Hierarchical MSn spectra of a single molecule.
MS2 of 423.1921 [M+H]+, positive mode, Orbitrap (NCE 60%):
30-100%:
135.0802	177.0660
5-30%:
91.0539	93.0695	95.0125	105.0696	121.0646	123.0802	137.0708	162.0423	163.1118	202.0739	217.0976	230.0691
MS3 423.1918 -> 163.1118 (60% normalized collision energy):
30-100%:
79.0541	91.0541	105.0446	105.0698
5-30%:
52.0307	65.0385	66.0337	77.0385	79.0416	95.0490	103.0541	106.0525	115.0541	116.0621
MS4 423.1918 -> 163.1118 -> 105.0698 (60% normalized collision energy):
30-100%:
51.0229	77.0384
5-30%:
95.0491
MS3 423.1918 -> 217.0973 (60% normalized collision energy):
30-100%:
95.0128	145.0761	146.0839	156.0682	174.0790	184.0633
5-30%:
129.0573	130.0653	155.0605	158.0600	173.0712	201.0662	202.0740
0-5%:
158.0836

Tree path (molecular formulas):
C24H27N2O5+ -(C13H12N2O4)-> C11H15O+ -(C3H6O)-> C8H9+
C24H27N2O5+ -(C12H14O3)-> C12H13N2O2+
{"formula": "C24H26N2O5", "smiles": "COc1ccc(NC(=O)c2ccco2)cc1NC(=O)COc1cc(C)ccc1C(C)C"}
